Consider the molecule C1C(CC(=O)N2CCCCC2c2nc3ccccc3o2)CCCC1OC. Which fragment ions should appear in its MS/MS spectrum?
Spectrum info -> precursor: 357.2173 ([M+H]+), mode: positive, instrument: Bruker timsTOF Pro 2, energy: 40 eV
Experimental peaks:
203.1185 ... 3 C12H15N2O+
155.1070 ... 4 C9H15O2+
123.0807 ... 21 C8H11O+
120.0446 ... 19 C7H6NO+
113.0964 ... 4 C7H13O+
105.0703 ... 6 C8H9+
95.0859 ... 100 C7H11+
93.0701 ... 3 C7H9+
84.0807 ... 69 C5H10N+
81.0698 ... 58 C6H9+
79.0542 ... 13 C6H7+
77.0387 ... 3 C6H5+
67.0542 ... 5 C5H7+
